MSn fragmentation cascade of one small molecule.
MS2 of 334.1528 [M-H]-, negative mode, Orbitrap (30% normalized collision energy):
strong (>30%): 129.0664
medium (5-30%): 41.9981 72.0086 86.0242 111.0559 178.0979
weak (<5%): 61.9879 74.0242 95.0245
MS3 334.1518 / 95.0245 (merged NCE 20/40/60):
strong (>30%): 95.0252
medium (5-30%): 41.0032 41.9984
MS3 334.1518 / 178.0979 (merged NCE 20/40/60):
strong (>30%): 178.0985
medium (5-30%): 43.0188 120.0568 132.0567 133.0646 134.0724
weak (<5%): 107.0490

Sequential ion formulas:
C15H20N5O4-, minus C11H17N3O3 gives C4H3N2O-
C15H20N5O4-, minus C6H8N2O3 gives C9H12N3O-
What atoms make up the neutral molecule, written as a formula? C15H21N5O4. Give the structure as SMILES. NC(=O)C1CN(C(=O)Nc2ccc(N3CCOCC3)nc2)CCO1.
